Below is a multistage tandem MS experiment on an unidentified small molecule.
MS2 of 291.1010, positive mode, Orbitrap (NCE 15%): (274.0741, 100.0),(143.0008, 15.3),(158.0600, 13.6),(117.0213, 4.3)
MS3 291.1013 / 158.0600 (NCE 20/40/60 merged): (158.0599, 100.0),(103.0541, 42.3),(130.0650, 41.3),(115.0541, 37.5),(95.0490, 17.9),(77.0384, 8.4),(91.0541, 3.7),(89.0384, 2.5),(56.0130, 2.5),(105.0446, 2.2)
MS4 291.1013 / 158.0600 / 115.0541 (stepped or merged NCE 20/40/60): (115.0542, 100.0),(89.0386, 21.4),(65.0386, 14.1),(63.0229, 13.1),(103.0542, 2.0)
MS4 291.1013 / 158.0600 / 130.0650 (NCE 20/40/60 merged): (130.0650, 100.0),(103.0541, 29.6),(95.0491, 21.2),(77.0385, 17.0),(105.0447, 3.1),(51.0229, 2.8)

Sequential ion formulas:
C14H16ClN4O+, minus C4H8ClN3 gives C10H8NO+, minus CHNO gives C9H7+
C14H16ClN4O+, minus C4H8ClN3 gives C10H8NO+, minus CO gives C9H8N+
Adduct:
[M+H]+
Which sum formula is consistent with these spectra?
C14H15ClN4O
Candidate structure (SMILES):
Cn1ncc(Cl)c1C(=O)NC1Cc2ccccc2C1N
